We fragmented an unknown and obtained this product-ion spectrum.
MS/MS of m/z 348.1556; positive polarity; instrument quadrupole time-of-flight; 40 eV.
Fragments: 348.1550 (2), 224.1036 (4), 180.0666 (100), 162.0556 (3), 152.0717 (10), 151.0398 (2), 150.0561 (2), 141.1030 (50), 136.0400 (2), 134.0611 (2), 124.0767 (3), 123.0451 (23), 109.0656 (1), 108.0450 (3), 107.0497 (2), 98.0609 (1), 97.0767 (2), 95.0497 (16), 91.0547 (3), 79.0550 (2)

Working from [M+H]+: M = 348.1556 - 1.0073 = 347.1483 Da.
Exam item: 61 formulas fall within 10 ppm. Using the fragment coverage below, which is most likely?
C17H21N3O5 +0.6 ppm, 100%
C10H21N9O3S -1.4 ppm, 100%
C11H22N7O4P +3.6 ppm, 100%
Equal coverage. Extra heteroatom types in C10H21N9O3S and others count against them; C17H21N3O5 stands (+0.6 ppm, RDBE 9).
Sub-formulas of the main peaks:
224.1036 C10H14N3O3+, loss of C7H8O2
180.0666 C9H10NO3+, loss of C8H12N2O2
152.0717 C8H10NO2+, loss of C9H12N2O3
141.1030 C7H13N2O+, loss of C10H9NO4
124.0767 C7H10NO+, loss of C10H12N2O4
123.0451 C7H7O2+, loss of C10H15N3O3
95.0497 C6H7O+, loss of C11H15N3O4
Best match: 4-(2-oxo-2-{6-oxo-octahydropyrrolo[1,2-a]pyrazin-2-yl}ethyl)-10-oxa-4-azatricyclo[5.2.1.0,2,6]decane-3,5-dione (C17H21N3O5), SMILES O=C(CN1C(=O)C2C3CCC(O3)C2C1=O)N1CCN2C(=O)CCC2C1
